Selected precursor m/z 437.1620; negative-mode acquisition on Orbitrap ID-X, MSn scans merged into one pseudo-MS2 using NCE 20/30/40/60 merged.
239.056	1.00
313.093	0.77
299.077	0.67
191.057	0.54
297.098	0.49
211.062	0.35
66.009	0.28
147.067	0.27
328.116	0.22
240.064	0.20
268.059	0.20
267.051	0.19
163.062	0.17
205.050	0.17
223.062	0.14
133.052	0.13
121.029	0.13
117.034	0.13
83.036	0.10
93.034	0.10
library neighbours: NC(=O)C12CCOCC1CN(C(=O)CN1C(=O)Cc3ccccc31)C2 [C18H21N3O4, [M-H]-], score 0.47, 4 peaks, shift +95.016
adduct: [M-H]-
candidate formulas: C20H29F3O5S (+1.1 ppm), C23H23FN4O4 (-2.4 ppm), C17H27F5O7 (+3.6 ppm); 102 CHNOPSFCl formulas within 5 ppm
formula: C23H23FN4O4
fragments: 313.093 C15H13N4O4-; 299.077 C14H11N4O4-; 191.057 C8H7N4O2-
groups: ester, methoxy, benzene ring, aryl fluoride
smiles: COC(=O)C1=C(C)Nc2ncnn2C1c1ccc(OCc2ccccc2F)c(OCC)c1
